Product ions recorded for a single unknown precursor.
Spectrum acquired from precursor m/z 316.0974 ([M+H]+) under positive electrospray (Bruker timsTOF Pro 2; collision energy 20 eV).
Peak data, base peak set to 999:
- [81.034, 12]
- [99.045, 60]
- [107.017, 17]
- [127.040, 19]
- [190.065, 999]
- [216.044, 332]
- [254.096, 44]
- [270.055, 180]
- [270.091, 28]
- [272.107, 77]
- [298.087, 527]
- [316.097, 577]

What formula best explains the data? C12H17N3O5S. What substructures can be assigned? carboxylic acid, amide, sulfone, pyrazole. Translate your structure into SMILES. CS(=O)(=O)CCn1ccc(NC(=O)C2(C(=O)O)CCC2)n1.
